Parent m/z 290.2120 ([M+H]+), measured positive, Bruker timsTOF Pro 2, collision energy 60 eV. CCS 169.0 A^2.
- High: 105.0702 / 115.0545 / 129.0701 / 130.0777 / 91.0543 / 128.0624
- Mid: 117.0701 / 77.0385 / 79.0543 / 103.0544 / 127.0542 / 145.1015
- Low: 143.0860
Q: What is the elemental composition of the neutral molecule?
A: C18H27NO2
Q: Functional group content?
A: alcohol, secondary amine, benzene ring
Q: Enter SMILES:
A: c1ccc(C2CC(NCC3(CCO)CCOC3)C2)cc1C
